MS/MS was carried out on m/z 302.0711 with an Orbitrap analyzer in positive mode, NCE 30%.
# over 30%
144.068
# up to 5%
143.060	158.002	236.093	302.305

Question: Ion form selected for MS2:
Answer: [M+H]+
Question: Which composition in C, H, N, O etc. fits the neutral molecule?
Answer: C13H11N5O2S
Question: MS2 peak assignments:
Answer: 144.068 C9H8N2+; 143.060 C9H7N2+
Question: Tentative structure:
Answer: Nc1ncc(S(=O)(=O)Nc2cccc3cccnc23)cn1
